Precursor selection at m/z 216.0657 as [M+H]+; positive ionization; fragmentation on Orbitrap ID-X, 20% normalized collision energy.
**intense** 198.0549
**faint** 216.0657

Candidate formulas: C12H9NO3 (+0.8 ppm), C10H11F2NS (+1.8 ppm), C6H15Cl2N3O (-3.7 ppm); 7 CHNOPSFCl formulas within 5 ppm. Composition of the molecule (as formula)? C12H9NO3. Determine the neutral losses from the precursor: H2O (water) to 198.0549. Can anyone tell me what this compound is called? 3-phenoxypyridine-2-carboxylic acid. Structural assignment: O=C(O)c1ncccc1Oc1ccccc1.
